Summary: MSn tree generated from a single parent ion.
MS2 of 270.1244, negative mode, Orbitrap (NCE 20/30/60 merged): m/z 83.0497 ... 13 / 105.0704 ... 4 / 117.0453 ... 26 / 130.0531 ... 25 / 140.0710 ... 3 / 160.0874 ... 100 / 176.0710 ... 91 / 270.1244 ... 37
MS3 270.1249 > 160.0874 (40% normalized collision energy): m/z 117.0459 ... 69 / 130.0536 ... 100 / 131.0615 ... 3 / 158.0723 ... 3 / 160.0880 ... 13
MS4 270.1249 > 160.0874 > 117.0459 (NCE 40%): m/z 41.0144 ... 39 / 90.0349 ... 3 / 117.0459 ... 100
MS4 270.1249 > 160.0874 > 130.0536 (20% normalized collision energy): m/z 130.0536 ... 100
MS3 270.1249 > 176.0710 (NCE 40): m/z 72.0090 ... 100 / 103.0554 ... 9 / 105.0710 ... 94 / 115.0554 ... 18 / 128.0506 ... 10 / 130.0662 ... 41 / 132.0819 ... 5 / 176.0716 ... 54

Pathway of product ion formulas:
C15H16N3O2- -(C6H6O2)-> C9H10N3- -(C2H5N)-> C7H5N2-
C15H16N3O2- -(C6H6O2)-> C9H10N3- -(CH4N)-> C8H6N2-
Adduct	[M-H]-
Formula	C15H17N3O2
Smiles	c1cccc2nc(CN(C)C(=O)C3=C(C)OCC3)[nH]c12
